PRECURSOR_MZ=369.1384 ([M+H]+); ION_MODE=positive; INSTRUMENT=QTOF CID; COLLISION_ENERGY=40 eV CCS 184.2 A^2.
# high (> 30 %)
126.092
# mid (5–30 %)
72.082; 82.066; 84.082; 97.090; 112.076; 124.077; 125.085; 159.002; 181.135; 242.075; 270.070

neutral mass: 368.1303
precursor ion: C18H23ClFN2O3+
fragments: 270.070 C13H14ClFNO2+, 242.075 C12H14ClFNO+, 159.002 C7H5ClFO+, 126.092 C7H12NO+, 125.085 C7H11NO+, 112.076 C6H10NO+, 84.082 C5H10N+, 72.082 C4H10N+
diagnostic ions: 84.082 = tetrahydropyridinium (piperidine type)
formula: C18H22ClFN2O3
rdbe: 8
groups: amide; benzene ring; piperidine; pyrrolidine; aryl fluoride; aryl chloride
name: 2-(2-chloro-6-fluorophenoxy)-1-[4-(pyrrolidine-1-carbonyl)piperidin-1-yl]ethan-1-one
smiles: O=C(COc1c(F)cccc1Cl)N1CCC(C(=O)N2CCCC2)CC1
